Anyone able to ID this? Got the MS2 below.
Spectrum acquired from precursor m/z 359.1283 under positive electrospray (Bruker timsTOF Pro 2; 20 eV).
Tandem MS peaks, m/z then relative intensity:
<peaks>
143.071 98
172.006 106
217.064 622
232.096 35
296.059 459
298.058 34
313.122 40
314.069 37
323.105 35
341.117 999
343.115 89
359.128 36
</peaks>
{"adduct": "[M+H]+", "neutral_mass": "358.1199", "precursor_ion": "C15H23N2O6S+", "fragments": "341.117 C15H21N2O5S+, 314.069 C13H16NO6S+, 313.122 C14H21N2O4S+, 296.059 C13H14NO5S+, 232.096 C13H14NO3+, 217.064 C8H13N2O3S+, 172.006 C6H6NO3S+, 143.071 C7H11O3+", "neutral_losses": "H2O (water) to 341.117, C2H7N (dimethylamine or ethylamine) to 314.069, CH2O2 (formic acid (or H2O + CO)) to 313.122", "formula": "C15H22N2O6S", "rdbe": "6", "groups": "carboxylic acid; amide; phenol; sulfonamide; benzene ring", "smiles": "c1(NC(=O)CC(C)(C)CC(=O)O)cc(S(=O)(=O)N(C)C)ccc1O", "name": "4-{[5-(dimethylsulfamoyl)-2-hydroxyphenyl]carbamoyl}-3,3-dimethylbutanoic acid"}
